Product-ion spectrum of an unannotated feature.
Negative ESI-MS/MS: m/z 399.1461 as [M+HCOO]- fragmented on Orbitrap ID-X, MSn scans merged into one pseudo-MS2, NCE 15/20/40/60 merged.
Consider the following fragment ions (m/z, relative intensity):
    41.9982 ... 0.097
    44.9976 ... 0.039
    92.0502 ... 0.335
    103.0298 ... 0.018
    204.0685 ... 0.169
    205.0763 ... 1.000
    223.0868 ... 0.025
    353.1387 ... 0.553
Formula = C22H18N4O
Smiles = O=C(NCCc1ccncc1)c1cc(-c2ccccn2)nc2ccccc12
